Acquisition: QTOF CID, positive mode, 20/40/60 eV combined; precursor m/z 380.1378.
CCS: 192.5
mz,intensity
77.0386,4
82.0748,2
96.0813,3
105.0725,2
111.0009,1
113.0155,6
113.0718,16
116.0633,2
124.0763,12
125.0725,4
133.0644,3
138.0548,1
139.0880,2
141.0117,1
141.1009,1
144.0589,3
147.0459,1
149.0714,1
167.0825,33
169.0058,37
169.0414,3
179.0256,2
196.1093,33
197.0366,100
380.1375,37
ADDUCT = [M+H]+
FORMULA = C18H22ClN3O4
SMILES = O=C1CC2(CCN(C(=O)NCc3cc(Cl)c4c(c3)OCCCO4)C2)CN1
